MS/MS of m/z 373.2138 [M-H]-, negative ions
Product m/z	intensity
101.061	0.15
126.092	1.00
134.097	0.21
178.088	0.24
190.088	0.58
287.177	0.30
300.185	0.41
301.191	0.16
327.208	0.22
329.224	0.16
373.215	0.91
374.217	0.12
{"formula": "C21H30N2O4", "rdbe": "8", "groups": "carboxylic acid; amide; benzene ring; piperidine", "smiles": "C(=O)(Nc1ccc(CC(C)C(=O)O)cc1)C1CCCN(C(=O)C(C)(C)C)C1", "instrument": "Bruker timsTOF Pro 2", "collision_energy": "40 eV", "ccs": "191.5"}
